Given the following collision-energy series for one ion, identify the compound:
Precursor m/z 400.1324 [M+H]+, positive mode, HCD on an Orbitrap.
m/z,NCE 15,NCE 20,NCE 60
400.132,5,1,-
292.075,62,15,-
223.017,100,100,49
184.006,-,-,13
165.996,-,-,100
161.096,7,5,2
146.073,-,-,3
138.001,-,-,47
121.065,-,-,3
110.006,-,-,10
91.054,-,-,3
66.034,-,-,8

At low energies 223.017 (C9H7N2O3S+) dominates the spectrum; 165.996 (C7H4NO2S+) does so at high energies.
Q: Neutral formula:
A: C20H21N3O4S
Q: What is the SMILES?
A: c1(=O)n(C)c(=O)c2cc(C(=O)N3CCCC3c3ccc(OC)cc3)sc2n1C
